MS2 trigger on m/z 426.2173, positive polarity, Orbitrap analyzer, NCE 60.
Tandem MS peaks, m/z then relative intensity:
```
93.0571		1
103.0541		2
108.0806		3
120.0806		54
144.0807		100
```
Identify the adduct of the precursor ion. [M+H]+. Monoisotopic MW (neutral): 425.2103. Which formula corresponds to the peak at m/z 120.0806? C8H10N+. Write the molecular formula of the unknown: C27H27N3O2. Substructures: amide, benzene ring, indole. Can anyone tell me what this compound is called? pf74. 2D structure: Cc1[nH]c2ccccc2c1CC(=O)NC(Cc1ccccc1)C(=O)N(C)c1ccccc1.
